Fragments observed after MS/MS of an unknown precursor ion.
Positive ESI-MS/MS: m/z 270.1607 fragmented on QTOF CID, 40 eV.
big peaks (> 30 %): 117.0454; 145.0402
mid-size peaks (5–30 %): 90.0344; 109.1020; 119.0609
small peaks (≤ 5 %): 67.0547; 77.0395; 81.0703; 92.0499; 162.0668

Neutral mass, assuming [M+H]+: 270.1607 - 1.0073 = 269.1534 Da.
With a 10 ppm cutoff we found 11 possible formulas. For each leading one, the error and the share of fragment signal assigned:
C8H21ClFN7 +1.2 ppm, 48%
C13H20FN3O2 -2.0 ppm, 26%
C16H19N3O +2.3 ppm, 99%
C14H24NO2P -3.9 ppm, 19%
C9H16FN9 +8.0 ppm, 48%
Fragments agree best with C16H19N3O, which has 9 rings plus double bonds and a +2.3 ppm error.
Fragments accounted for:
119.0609 C7H7N2+, loss of C9H13NO
117.0454 C7H5N2+, loss of C9H15NO
92.0499 C6H6N+, loss of C10H14N2O
90.0344 C6H4N+, loss of C10H16N2O
Substructures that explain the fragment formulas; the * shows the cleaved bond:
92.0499 *c1ccc(*)c(C)n1
90.0344 *c1ccc(*)c(C)n1
Record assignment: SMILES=Cc1nc(-c2ccccc2)ccc1C(=O)NC(C)CN; formula=C16H19N3O
